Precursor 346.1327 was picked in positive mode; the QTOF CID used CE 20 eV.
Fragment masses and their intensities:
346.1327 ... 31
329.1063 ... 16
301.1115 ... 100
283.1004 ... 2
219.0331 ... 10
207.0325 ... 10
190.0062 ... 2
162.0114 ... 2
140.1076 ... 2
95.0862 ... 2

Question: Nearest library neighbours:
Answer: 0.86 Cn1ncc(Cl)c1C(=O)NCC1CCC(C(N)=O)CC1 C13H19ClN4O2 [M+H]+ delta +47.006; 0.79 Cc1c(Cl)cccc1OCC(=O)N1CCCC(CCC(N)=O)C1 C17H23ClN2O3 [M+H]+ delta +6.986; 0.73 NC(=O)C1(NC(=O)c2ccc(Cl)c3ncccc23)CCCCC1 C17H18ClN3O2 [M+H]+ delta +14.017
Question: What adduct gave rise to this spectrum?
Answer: [M+H]+
Question: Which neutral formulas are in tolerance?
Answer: C16H19N5O2S (-1.5 ppm), C18H20ClN3O2 (+3.0 ppm), C10H25Cl2N7S (-4.3 ppm), C11H23NO11 (-4.9 ppm), C12H19N5O7 (-8.8 ppm); 64 CHNOPSFCl formulas within 10 ppm
Question: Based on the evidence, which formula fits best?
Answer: C18H20ClN3O2
Question: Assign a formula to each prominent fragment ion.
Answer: 329.1063 C18H18ClN2O2+; 301.1115 C17H18ClN2O+; 219.0331 C11H8ClN2O+; 207.0325 C10H8ClN2O+
Question: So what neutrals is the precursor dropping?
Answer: H3N (ammonia) to 329.1063, CH3NO (formamide (or NH3 + CO)) to 301.1115
Question: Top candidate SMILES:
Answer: c1(C(=O)NCC2CCC(C(N)=O)CC2)ccc2ccc(Cl)cc2n1
